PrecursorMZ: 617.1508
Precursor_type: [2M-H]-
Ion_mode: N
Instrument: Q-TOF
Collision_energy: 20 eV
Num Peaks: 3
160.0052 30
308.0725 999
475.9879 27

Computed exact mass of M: 309.0783. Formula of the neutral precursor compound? C13H15N3O4S. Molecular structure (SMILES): CNS(=O)(=O)c1ccc(C(=O)NC(C)c2ccccn2)o1. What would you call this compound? 5-(methylsulfamoyl)-N-[1-(pyridin-2-yl)ethyl]furan-2-carboxamide.
